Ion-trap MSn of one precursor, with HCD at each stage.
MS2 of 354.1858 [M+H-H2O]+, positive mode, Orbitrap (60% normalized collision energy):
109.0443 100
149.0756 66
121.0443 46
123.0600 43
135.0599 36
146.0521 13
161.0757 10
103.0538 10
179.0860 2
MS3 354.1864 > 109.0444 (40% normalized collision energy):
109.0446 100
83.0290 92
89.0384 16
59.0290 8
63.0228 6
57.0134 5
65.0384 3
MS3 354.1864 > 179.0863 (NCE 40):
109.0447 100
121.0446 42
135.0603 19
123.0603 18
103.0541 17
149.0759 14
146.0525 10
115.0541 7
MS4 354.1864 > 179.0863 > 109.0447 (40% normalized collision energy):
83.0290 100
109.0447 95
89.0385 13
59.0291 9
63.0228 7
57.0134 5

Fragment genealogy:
C22H25FNO2+ -(C15H19NO2)-> C7H6F+
C22H25FNO2+ -(C11H13NO)-> C11H12FO+ -(C4H6O)-> C7H6F+
Formula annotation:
C22H26FNO3
Structure, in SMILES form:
Cc1cc(C)cc(C(O)CNC(=O)C2(c3ccc(F)cc3)CCOCC2)c1
